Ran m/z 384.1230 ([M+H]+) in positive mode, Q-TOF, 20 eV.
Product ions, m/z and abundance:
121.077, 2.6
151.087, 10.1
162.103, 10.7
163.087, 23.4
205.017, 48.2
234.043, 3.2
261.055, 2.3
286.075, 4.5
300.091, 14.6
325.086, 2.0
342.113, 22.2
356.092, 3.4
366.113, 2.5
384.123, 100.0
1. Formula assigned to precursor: C19H19ClN5O2+
2. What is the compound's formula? C19H18ClN5O2
3. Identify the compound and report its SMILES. Cc1nnc(C23CCC2CCN3C(=O)c2ccn(-c3cccc(Cl)c3)n2)o1
